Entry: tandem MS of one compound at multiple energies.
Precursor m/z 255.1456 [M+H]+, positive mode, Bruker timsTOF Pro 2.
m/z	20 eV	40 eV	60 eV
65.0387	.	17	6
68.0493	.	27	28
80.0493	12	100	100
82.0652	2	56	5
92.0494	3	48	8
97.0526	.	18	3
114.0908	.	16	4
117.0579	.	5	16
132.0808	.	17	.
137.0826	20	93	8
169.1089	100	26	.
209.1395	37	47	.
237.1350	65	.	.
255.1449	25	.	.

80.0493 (C5H6N+) becomes the base peak at high energy, while 169.1089 (C7H13N4O+) holds that role at low energy.
{"fragments": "237.1350 C11H17N4O2+, 169.1089 C7H13N4O+, 137.0826 C6H9N4+, 114.0908 C6H12NO+, 92.0494 C6H6N+, 82.0652 C5H8N+, 80.0493 C5H6N+, 68.0493 C4H6N+", "formula": "C11H18N4O3", "name": "2-hydroxy-1-[(3S,4S)-3-methoxy-4-(1H-1,2,3-triazol-4-yl)pyrrolidin-1-yl]-2-methylpropan-1-one", "smiles": "COC1CN(C(=O)C(C)(C)O)CC1c1c[nH]nn1"}
